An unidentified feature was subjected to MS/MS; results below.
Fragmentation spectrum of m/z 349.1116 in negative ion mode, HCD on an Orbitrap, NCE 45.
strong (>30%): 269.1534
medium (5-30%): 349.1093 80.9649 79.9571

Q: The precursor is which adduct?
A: [M-H]-
Q: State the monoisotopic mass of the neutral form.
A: 350.1188
Q: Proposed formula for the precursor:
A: C18H21O5S-
Q: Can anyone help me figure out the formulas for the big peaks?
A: 80.9649 HO3S-; 79.9571 O3S-
Q: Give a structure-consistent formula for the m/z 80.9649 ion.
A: HO3S-
Q: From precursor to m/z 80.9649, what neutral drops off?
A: C18H20O2
Q: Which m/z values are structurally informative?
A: 79.9571 = SO3 radical anion
Q: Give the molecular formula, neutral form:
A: C18H22O5S
Q: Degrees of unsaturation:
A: 8
Q: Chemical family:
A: Lipids and lipid-like molecules > Steroids and steroid derivatives > Sulfated steroids
Q: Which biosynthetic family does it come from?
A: Terpenoids; Steroids; Estrane steroids
Q: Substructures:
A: ketone, sulfate ester, benzene ring, steroid-type tetracycle
Q: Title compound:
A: Estrone sulfate
Q: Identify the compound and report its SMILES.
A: CC12CCC3c4ccc(OS(=O)(=O)O)cc4CCC3C1CCC2=O
Q: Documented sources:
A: Homo sapiens
